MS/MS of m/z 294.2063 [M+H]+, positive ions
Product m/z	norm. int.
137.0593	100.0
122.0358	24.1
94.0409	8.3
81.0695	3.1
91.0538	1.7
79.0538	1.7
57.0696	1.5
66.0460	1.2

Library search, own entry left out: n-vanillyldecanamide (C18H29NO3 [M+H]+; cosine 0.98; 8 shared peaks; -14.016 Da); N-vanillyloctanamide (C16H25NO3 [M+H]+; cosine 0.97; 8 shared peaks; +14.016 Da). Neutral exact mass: 293.1991. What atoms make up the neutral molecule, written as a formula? C17H27NO3. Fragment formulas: 137.0593 C8H9O2+; 122.0358 C7H6O2+; 94.0409 C6H6O+; 81.0695 C6H9+. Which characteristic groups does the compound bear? amide, phenol, methoxy, benzene ring. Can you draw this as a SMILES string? COc1cc(CNC(=O)CCCCCC(C)C)ccc1O. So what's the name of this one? Nordihydrocapsaicin. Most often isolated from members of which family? Solanaceae. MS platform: Orbitrap ID-X. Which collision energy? 60% (normalized).
